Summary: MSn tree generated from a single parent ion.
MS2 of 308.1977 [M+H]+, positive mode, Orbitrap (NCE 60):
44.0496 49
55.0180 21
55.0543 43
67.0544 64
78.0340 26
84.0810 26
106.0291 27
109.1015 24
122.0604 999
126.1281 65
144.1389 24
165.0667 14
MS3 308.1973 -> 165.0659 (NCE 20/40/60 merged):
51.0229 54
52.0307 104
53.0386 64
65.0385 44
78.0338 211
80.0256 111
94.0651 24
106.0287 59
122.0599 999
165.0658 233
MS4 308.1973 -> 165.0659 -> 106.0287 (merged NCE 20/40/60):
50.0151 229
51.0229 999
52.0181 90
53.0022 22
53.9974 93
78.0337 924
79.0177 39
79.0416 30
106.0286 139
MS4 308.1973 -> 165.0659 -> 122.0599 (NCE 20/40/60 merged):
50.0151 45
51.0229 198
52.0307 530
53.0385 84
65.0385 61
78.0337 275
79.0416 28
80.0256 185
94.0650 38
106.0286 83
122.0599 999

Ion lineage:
C16H26N3O3+ -(C8H17NO)-> C8H9N2O2+ -(C2H5NO)-> C6H4NO+
C16H26N3O3+ -(C8H17NO)-> C8H9N2O2+ -(CHNO)-> C7H8NO+
Formula	C16H25N3O3
Smiles	c1cc(OC)cnc1CNC(=O)N1CCC(O)CC(C)(C)C1
